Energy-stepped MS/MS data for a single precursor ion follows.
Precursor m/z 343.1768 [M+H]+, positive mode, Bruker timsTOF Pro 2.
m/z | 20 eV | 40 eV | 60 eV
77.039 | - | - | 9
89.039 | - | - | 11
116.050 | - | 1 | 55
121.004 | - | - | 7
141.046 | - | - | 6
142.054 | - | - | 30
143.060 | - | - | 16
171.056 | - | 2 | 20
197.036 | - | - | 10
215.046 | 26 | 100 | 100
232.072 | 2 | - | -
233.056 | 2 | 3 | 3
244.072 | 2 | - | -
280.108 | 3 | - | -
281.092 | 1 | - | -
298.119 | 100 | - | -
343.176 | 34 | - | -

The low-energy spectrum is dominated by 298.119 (C16H16N3O3+), the high-energy spectrum by 215.046 (C11H7N2O3+).
{"fragments": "298.119 C16H16N3O3+; 215.046 C11H7N2O3+; 197.036 C11H5N2O2+; 171.056 C10H7N2O+; 143.060 C9H7N2+; 142.054 C9H6N2+", "formula": "C18H22N4O3", "smiles": "CN(C)C(CNC(=O)c1cc(C(=O)O)n(-c2ccccc2)n1)C1CC1"}
